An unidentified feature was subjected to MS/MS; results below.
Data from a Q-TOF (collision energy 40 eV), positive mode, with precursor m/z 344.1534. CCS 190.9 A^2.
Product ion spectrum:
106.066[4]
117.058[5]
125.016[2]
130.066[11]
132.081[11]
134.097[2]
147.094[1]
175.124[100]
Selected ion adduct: [M+H]+
Assigned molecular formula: C19H22ClN3O
Report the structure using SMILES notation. CC(C(=O)NCc1ccc(Cl)cc1)N1CCC(c2cccnc2)C1
